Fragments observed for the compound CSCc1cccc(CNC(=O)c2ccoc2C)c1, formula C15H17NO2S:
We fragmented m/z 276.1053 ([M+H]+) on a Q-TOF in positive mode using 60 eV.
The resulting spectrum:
> 30 %: 77.0384 [C6H5+] / 103.0546 [C8H7+] / 105.0701 [C8H9+] / 109.0289 [C6H5O2+] / 127.0547 / 128.0625. 5–30 %: 78.0461 [C6H6+] / 79.0542 [C6H7+] / 115.0546 / 141.0704 / 152.0625 / 157.0649.
